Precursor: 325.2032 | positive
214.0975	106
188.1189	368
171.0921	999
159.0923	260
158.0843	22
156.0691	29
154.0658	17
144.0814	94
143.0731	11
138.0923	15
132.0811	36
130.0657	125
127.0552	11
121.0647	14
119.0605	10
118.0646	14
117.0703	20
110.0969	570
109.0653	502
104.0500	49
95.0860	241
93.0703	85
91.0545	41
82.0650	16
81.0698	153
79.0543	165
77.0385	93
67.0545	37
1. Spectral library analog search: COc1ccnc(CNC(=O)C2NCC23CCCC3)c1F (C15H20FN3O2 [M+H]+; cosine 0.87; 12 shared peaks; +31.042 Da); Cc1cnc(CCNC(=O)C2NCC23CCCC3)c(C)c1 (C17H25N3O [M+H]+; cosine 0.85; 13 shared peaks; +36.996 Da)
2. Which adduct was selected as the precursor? [M+H]+
3. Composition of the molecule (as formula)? C19H24N4O
4. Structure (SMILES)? c1ccccc1-n1nccc1CCNC(=O)C1NCC12CCCC2
5. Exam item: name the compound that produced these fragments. N-[2-(1-phenyl-1H-pyrazol-5-yl)ethyl]-2-azaspiro[3.4]octane-1-carboxamide
6. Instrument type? Bruker timsTOF Pro 2
7. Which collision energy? 40 eV
8. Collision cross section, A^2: 177.2
